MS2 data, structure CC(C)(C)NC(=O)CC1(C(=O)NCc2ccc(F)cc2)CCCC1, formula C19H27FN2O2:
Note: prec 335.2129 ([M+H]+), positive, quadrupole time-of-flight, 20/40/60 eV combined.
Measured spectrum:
strong (>30%): 109.045 126.092 154.087 210.149 262.125
medium (5-30%): 83.029 83.085 84.081
CCS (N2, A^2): 187.6
